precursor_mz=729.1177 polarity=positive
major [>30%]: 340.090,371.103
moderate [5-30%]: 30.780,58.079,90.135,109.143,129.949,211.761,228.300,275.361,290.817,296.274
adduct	[2M+Na]+
formula	C12H14F3N3O4S
rdbe	6
smiles	COCC(NS(=O)(=O)c1cn(C)nc1C(F)(F)F)c1ccco1
name	N-[1-(furan-2-yl)-2-methoxyethyl]-1-methyl-3-(trifluoromethyl)-1H-pyrazole-4-sulfonamide
instrument	Bruker timsTOF Pro 2
collision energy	20/40/60 eV combined
ccs	234.8
